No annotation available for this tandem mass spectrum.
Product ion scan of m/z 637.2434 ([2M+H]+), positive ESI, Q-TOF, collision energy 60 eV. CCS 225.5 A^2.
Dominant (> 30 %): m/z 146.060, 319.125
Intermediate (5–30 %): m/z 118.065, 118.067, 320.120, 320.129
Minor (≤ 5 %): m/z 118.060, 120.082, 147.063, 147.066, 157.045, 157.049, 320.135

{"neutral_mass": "318.1180", "precursor_ion": "C34H33F4N4O4+", "fragments": "319.125 C17H17F2N2O2+, 146.060 C9H8NO+, 118.065 C8H8N+", "formula": "C17H16F2N2O2", "rdbe": "10", "groups": "amide, phenol, benzene ring, pyridine, aryl fluoride", "smiles": "O=C(NCCc1c(F)cc(O)cc1F)C1CC1c1cccnc1"}
